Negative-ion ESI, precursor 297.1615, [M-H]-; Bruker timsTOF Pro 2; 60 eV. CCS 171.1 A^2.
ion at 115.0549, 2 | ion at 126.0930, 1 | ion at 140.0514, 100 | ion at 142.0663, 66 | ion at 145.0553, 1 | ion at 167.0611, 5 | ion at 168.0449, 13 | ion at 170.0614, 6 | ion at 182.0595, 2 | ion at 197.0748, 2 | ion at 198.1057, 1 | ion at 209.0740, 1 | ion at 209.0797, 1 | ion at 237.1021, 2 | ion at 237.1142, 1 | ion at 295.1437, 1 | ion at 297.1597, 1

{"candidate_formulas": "C18H22N2O2 (+2.2 ppm), C12H24F2N2O4 (-5.5 ppm), C13H22F4N2O (+6.5 ppm), C11H27FN4S2 (+8.9 ppm), C15H26N2O2S (-9.1 ppm); 24 CHNOPSFCl formulas within 10 ppm", "formula": "C18H22N2O2", "fragments": "168.0449 C11H6NO-; 142.0663 C10H8N-; 140.0514 C10H6N-", "smiles": "O=C(c1c[nH]cc1-c1ccccc1)N1CCC(CCCO)C1"}
